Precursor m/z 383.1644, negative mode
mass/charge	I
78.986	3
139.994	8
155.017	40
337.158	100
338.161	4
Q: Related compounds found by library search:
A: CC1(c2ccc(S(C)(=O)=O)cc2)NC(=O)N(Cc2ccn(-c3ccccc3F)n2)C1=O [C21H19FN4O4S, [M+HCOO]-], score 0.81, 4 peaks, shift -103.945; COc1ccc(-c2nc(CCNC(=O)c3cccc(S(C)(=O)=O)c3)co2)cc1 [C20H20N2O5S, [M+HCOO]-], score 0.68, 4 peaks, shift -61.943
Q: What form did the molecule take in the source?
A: [M+HCOO]-
Q: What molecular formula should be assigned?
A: C17H26N2O3S
Q: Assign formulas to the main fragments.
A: 337.158 C17H25N2O3S-; 155.017 C7H7O2S-; 139.994 C6H4O2S-; 78.986 CH3O2S-
Q: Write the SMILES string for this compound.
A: CCC1CCCCN1CCNC(=O)c1ccc(S(C)(=O)=O)cc1
Q: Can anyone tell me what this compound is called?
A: N-[2-(2-ethylpiperidin-1-yl)ethyl]-4-methanesulfonylbenzamide
Q: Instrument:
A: Bruker timsTOF Pro 2
Q: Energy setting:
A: stepped 20/40/60 eV
Q: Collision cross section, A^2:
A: 199.1
